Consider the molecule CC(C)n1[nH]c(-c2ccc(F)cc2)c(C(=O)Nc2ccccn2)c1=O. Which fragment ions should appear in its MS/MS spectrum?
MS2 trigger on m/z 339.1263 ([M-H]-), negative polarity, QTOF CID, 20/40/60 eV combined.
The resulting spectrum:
219.095 100 C12H12FN2O-
339.127 62 C18H16FN4O2-
177.047 43 C9H6FN2O-
176.039 17 C9H5FN2O-
93.045 10 C5H5N2-
220.092 9
121.045 6
